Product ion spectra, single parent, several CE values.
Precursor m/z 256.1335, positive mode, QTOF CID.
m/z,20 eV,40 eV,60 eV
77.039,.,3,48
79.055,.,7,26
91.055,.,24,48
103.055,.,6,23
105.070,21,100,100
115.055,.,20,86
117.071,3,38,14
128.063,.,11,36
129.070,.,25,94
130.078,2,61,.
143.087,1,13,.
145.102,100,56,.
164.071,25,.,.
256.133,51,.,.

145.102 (C11H13+) rules the low-energy spectrum, and 105.070 (C8H9+) rules the high-energy one.
ADDUCT: [M+H-H2O]+
FRAGMENTS: 164.071 C9H10NO2+; 145.102 C11H13+; 143.087 C11H11+; 130.078 C10H10+; 129.070 C10H9+; 128.063 C10H8+; 117.071 C9H9+; 115.055 C9H7+
FORMULA: C16H19NO3
SMILES: Cc1ccccc1C1CCCN1C(=O)C1CC1C(=O)O
